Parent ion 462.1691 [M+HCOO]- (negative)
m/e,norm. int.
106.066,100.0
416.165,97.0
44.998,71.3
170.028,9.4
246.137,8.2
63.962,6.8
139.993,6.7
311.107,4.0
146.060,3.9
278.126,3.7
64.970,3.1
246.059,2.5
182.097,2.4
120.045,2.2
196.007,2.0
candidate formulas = C13H31N5O6S2 (-1.6 ppm), C17H20F5N7 (+2.1 ppm), C21H27N3O4S (-3.2 ppm), C24H29ClFNS (+3.8 ppm), C16H30F2NO7P (-4.6 ppm); 65 CHNOPSFCl formulas within 5 ppm
formula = C21H27N3O4S
smiles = CC1CN(CCNC(=O)c2cccc(S(=O)(=O)N(C)c3ccccc3)c2)CCO1
instrument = Orbitrap ID-X, MSn scans merged into one pseudo-MS2
collision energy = stepped or merged NCE 15/20/40/60
